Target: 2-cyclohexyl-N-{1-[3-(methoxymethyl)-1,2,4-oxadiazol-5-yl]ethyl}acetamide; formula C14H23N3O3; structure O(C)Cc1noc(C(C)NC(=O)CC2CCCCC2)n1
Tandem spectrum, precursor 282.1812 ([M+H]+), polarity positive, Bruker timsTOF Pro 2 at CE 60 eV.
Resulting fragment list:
strong (>30%): 69.070 [C5H9+] 83.085 [C6H11+] 97.101 [C7H13+]
medium (5-30%): 79.054 [C6H7+] 87.056 [C3H7N2O+] 91.053 [C7H7+]
weak (<5%): 77.040 [C6H5+] 80.049 [C5H6N+] 81.072 103.054
CCS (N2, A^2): 168.9
